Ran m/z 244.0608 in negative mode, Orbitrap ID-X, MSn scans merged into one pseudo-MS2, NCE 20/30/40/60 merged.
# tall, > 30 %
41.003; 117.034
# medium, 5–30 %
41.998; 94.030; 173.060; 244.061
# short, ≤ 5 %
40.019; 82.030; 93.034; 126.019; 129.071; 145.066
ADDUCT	[M-H]-
NEUTRAL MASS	245.0688
PRECURSOR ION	C13H10NO4-
DIAGNOSTIC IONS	41.998 = cyanate
FORMULA	C13H11NO4
GROUPS	carboxylic acid; amide; benzene ring; furan
SMILES	O=C(NC1(C(=O)O)CC1)c1cc2ccccc2o1
